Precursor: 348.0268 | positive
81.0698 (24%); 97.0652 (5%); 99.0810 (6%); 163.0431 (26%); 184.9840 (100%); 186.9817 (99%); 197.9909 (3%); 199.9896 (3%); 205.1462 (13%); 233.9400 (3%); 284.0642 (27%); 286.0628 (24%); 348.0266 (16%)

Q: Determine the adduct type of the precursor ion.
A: [M+H]+
Q: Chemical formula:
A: C13H18BrNO3S
Q: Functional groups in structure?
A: aniline nitrogen, sulfonamide, benzene ring, aryl bromide
Q: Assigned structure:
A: Cc1cc(Br)ccc1NS(=O)(=O)CC1CCCCO1
Q: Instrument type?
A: Bruker timsTOF Pro 2
Q: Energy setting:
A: 20 eV
Q: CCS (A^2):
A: 168.2
